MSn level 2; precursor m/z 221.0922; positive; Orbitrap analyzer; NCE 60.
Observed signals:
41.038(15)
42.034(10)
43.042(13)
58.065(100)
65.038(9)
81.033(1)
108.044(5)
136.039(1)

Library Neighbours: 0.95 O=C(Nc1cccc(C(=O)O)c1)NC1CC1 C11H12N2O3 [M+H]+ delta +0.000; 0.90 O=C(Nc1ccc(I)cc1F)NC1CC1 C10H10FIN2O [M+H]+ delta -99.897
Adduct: [M+H]+
Neutral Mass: 220.0848
Formula: C11H12N2O3
Fragments: 108.044 C6H6NO+; 58.065 C3H8N+; 43.042 C2H5N+; 42.034 C2H4N+; 41.038 C3H5+
Groups: carboxylic acid; urea; benzene ring
Smiles: O=C(Nc1ccc(C(=O)O)cc1)NC1CC1
